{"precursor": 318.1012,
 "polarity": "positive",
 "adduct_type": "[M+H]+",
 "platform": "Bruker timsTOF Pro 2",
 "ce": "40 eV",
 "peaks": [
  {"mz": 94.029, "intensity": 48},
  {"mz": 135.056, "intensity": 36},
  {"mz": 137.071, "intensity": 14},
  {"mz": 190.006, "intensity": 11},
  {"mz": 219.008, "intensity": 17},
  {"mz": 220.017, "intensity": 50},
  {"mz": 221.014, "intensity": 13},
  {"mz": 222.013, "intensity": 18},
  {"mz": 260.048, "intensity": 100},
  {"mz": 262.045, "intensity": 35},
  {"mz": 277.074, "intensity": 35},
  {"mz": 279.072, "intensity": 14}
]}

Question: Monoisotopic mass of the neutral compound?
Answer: 317.0931
Question: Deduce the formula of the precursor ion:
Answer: C16H17ClN3O2+
Question: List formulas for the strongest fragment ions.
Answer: 190.006 C10H5ClNO+; 137.071 C7H9N2O+; 135.056 C7H7N2O+
Question: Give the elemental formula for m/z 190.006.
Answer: C10H5ClNO+
Question: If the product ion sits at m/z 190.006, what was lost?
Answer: C6H12N2O
Question: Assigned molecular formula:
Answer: C16H16ClN3O2
Question: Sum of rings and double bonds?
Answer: 10
Question: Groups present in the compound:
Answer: amide; benzene ring; pyrimidine; aryl chloride
Question: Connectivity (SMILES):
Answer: Cc1ncc(C(=O)N2CC(C)Oc3c(Cl)cccc32)c(C)n1
